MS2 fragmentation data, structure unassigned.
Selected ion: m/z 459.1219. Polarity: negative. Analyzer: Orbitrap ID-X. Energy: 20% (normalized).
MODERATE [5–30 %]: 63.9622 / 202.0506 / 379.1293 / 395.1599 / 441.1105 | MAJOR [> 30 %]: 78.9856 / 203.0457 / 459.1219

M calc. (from [M-H]-): 459.1219 + 1.0073 = 460.1292 Da
5 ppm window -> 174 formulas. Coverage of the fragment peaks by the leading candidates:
C23H25FN2O3S2 +0.2 ppm, 100%
C16H25N6O6PS -0.5 ppm, 100%
C15H21FN8O6S +0.6 ppm, 100%
C22H24N2O7S -2.7 ppm, 100%
Result: C22H24N2O7S (-2.7 ppm, RDBE 12). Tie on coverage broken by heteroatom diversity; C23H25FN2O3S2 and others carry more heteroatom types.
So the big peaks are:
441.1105 C22H21N2O6S-, loss of water (H2O)
203.0457 C10H7N2O3-, loss of C12H16O4S
202.0506 C11H8NO3-, loss of C11H15NO4S
78.9856 CH3O2S-, loss of C21H20N2O5
63.9622 O2S-, loss of C22H23N2O5
Likely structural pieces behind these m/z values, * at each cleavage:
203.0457 *N1C(=O)c2cccc(NC(C)=O)c2C1=O
78.9856 *S(C)(=O)=O
Class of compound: Isoindolines
The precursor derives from Apremilast (C22H24N2O7S), SMILES CCOc1cc(C(CS(C)(=O)=O)N2C(=O)c3cccc(NC(C)=O)c3C2=O)ccc1OC.
